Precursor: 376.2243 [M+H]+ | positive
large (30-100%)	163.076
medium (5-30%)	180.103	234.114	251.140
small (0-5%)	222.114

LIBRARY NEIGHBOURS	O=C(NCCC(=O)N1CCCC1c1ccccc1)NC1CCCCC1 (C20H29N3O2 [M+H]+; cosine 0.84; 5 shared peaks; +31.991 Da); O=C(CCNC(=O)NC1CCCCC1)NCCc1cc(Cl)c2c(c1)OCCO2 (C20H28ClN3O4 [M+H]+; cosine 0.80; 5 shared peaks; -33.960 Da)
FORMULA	C20H29N3O4
PRECURSOR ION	C20H30N3O4+
GROUPS	amide, urea, benzene ring
SMILES	C1CCCCC1NC(=O)NCCC(=O)NCCc1ccc2c(c1)OCCO2
INSTRUMENT	Bruker timsTOF Pro 2
COLLISION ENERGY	40 eV
CCS	195.8
